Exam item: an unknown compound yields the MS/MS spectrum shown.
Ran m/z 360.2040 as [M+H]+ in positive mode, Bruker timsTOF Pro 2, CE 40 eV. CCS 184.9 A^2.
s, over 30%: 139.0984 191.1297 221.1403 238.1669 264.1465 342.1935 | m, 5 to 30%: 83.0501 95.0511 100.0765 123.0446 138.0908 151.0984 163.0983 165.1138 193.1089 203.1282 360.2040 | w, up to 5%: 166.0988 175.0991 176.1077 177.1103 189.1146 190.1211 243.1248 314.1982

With [M+H]+ as the ion type, we get M = 360.2040 - 1.0073 = 359.1967.
Mass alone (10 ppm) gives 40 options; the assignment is C18H25N5O3, error +2.7 ppm, RDBE 9.
Which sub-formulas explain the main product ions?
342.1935 C18H24N5O2+, loss of water (H2O)
264.1465 C12H18N5O2+, loss of C6H8O
238.1669 C11H20N5O+, loss of C7H6O2
221.1403 C11H17N4O+, loss of C7H9NO2
191.1297 C10H15N4+, loss of C8H11NO3
Matched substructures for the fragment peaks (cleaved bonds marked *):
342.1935 *CCC(NC(=O)Cc1occc1C)C(C*)Nc1cc(N(C)C)ncn1
264.1465 *C(=O)NC1CCOCC1Nc1cc(N(C)C)ncn1
238.1669 *NC1CCOCC1Nc1cc(N(C)C)ncn1
221.1403 *C1CCOCC1Nc1cc(N(C)C)ncn1
Result: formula C18H25N5O3, SMILES Cc1ccoc1CC(=O)NC1CCOCC1Nc1cc(N(C)C)ncn1
